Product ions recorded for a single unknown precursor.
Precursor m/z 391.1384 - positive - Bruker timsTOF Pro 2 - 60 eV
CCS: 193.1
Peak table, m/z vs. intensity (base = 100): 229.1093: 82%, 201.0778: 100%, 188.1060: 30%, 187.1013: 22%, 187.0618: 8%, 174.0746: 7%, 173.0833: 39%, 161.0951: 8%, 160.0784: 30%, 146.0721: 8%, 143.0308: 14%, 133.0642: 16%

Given [M+H]+, one obtains M = 391.1384 - 1.0073 = 390.1311 Da.
Against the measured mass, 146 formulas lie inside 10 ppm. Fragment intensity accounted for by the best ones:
C12H17F3N10S +0.2 ppm, 100%
C14H15FN10O3 -0.4 ppm, 100%
C16H18F4N4O3 -1.0 ppm, 100%
C19H17F3N4O2 +2.0 ppm, 100%
Fragments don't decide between C19H17F3N4O2 and C12H17F3N10S here. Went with C19H17F3N4O2 (+2.0 ppm, RDBE 12).
Formulas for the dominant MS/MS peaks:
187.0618 C9H7N4O+, loss of C10H11F3O
143.0308 C7H5F2O+, loss of C12H13FN4O
Structural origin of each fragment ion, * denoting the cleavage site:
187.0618 *C(=O)Nc1cccc(-c2nncn2*)c1
It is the C19H17F3N4O2 compound drawn as FC(F)(F)c1cccc(OCC(=O)Nc2cccc(-c3nncn3CC)c2)c1.
